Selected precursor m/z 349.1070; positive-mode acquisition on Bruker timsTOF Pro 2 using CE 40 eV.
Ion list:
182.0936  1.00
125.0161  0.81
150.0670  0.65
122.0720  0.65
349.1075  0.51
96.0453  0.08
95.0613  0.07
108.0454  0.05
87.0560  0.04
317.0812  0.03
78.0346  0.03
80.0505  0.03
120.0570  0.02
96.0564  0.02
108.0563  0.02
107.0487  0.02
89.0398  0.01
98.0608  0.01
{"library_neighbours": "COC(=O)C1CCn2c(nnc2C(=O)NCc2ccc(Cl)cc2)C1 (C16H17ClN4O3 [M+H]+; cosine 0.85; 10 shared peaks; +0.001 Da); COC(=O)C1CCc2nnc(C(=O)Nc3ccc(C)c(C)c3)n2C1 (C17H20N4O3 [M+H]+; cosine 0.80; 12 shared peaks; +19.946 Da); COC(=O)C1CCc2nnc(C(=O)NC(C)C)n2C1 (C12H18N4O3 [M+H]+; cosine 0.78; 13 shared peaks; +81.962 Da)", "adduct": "[M+H]+", "formula": "C16H17ClN4O3", "diagnostic_ions": "125.0161 = chlorobenzyl", "rdbe": "10", "smiles": "COC(=O)C1CCc2nnc(C(=O)NCc3ccc(Cl)cc3)n2C1"}
